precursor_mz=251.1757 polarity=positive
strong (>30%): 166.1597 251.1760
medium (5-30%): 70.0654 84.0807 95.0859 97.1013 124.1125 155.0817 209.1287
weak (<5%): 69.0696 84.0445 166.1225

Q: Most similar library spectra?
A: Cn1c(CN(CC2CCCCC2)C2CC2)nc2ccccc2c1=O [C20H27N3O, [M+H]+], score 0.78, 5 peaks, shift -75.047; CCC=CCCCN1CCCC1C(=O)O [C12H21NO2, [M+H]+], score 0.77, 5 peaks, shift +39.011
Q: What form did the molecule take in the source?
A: [M+H-NH3]+
Q: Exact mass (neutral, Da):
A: 267.1947
Q: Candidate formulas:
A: C14H25N3O2 (+1.1 ppm), C11H26FN3O3 (-3.2 ppm), C9H26ClN7 (+4.3 ppm), C7H22FN9O (+6.9 ppm); 5 CHNOPSFCl formulas within 10 ppm
Q: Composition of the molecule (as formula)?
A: C14H25N3O2
Q: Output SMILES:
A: C=CCN(CCC(=O)NC(N)=O)CC1CCCCC1
Q: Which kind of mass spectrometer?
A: Bruker timsTOF Pro 2
Q: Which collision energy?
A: stepped 20/40/60 eV
Q: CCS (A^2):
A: 159.1
